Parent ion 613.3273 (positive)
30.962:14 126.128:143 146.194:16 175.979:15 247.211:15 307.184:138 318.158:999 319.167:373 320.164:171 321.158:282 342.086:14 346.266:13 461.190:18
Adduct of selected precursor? [2M+Na]+. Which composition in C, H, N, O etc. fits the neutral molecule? C18H21N3O. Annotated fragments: 318.158 C18H21N3NaO+; 126.128 C8H16N+. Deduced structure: c1cccc2c(=O)c(C#N)cn(CCN3CCC(C)CC3)c12. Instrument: Bruker timsTOF Pro 2. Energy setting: 20/40/60 eV combined. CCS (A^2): 257.1.
